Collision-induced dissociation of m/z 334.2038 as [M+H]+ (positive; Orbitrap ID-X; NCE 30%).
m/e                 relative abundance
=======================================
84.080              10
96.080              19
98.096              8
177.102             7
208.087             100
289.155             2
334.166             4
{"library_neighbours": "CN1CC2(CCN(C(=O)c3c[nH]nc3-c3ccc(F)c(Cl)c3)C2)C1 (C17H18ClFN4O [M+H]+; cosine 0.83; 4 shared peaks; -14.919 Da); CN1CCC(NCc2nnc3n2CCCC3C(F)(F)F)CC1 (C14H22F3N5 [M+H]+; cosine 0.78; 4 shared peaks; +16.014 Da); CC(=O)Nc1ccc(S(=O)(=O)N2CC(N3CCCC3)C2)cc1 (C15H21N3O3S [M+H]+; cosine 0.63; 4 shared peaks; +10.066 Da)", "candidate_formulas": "C17H32FNS2 (+1.5 ppm), C14H25F2N5O2 (-3.3 ppm), C20H23N5 (+3.5 ppm), C12H24F5N5 (+4.0 ppm); 10 CHNOPSFCl formulas within 5 ppm", "formula": "C20H23N5", "fragments": "208.087 C13H10N3+, 98.096 C6H12N+, 96.080 C6H10N+, 84.080 C5H10N+", "groups": "tertiary amine; benzene ring; pyridine; pyrrolidine; pyrimidine", "smiles": "CN1CCC(CN(C)c2nc(-c3cccnc3)nc3ccccc23)C1"}
